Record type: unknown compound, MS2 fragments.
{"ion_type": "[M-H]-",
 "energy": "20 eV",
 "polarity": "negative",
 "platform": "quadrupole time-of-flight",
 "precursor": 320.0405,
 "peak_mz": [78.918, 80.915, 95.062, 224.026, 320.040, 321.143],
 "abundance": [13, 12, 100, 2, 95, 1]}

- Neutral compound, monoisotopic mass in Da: 321.0477
- Which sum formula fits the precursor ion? C14H15BrN3O-
- Annotate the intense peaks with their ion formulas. 95.062 C5H7N2-, 78.918 Br-
- Identify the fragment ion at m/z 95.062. C5H7N2-
- Determine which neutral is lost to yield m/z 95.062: C9H8BrNO
- Characteristic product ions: 78.918 = bromide
- Assigned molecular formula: C14H16BrN3O
- Number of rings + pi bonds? 8
- Which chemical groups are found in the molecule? amide, benzene ring, pyrazole, aryl bromide
- What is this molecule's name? 3-bromo-N-[2-(3,5-dimethyl-1H-pyrazol-1-yl)ethyl]benzamide
- SMILES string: Cc1cc(C)n(CCNC(=O)c2cccc(Br)c2)n1
